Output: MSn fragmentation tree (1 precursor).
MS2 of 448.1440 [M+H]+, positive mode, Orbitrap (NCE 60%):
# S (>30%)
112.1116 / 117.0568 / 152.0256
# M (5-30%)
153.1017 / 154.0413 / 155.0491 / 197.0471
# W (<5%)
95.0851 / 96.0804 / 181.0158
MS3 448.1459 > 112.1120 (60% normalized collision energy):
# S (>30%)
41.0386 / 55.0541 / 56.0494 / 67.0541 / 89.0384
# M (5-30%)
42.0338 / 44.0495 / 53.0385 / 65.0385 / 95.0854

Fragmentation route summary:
C22H27ClN3O3S+ -(C15H13ClN2O3S)-> C7H14N+
Based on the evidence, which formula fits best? C22H26ClN3O3S
Class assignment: Benzenoids > Benzene and substituted derivatives > Sulfanilides
SMILES: Cc1cc(Cl)ccc1N(CC(=O)NN=C1CCCCCC1)S(=O)(=O)c1ccccc1
